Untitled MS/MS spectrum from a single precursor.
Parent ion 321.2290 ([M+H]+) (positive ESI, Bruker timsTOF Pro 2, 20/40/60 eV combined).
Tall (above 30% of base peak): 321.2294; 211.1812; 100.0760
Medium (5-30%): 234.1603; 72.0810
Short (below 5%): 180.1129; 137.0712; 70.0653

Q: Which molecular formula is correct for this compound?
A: C17H28N4O2
Q: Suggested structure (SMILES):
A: Cc1cc(O)nc(C(C)N2CCCC(CN3CCOCC3)C2)n1
